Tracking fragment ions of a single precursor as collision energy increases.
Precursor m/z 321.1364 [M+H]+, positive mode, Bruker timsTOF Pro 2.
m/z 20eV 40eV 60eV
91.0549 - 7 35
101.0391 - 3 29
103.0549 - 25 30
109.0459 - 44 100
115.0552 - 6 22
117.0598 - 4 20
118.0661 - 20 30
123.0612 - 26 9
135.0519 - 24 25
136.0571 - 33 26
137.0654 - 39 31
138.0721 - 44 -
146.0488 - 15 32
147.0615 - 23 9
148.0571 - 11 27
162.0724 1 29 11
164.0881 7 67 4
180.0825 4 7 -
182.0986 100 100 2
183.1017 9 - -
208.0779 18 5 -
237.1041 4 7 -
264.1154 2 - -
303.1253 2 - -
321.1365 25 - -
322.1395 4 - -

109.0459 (C7H6F+) becomes the base peak at high energy, while 182.0986 (C10H13FNO+) holds that role at low energy.
Identify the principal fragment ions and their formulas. 208.0779 C11H11FNO2+; 182.0986 C10H13FNO+; 164.0881 C10H11FN+; 162.0724 C10H9FN+; 148.0571 C9H7FN+; 147.0615 C10H8F+; 138.0721 C8H9FN+; 136.0571 C8H7FN+
What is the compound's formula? C15H17FN4O3
Canonical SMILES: Cc1nonc1CNC(=O)N1CCOC(c2ccccc2F)C1
Compound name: 2-(2-fluorophenyl)-N-[(4-methyl-1,2,5-oxadiazol-3-yl)methyl]morpholine-4-carboxamide
